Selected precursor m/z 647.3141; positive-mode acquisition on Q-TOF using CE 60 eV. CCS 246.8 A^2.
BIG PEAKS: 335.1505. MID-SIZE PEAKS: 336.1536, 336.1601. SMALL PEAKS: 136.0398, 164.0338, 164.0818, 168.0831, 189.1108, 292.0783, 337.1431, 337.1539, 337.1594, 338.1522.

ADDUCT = [2M+Na]+
FORMULA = C14H24N4O2S
SMILES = CSC1CCCCC1NC(=O)NCCCc1nc(C)no1
